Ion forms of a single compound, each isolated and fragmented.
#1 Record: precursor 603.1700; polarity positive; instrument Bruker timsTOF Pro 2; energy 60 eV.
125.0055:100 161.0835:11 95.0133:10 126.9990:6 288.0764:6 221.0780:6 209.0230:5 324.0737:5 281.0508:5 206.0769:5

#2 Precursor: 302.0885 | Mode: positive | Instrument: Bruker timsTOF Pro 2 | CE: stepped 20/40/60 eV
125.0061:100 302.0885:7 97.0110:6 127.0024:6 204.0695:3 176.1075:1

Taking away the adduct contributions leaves 301.0814 from 603.1700 as [2M+H]+; 301.0812 from 302.0885 as [M+H]+.
formula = C13H19NO3S2
fragments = from the [2M+H]+ precursor, 125.0055 C6H5OS+
name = 4-(ethanesulfonyl)-1-(5-methylthiophene-2-carbonyl)piperidine
smiles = CCS(=O)(=O)C1CCN(C(=O)c2ccc(C)s2)CC1
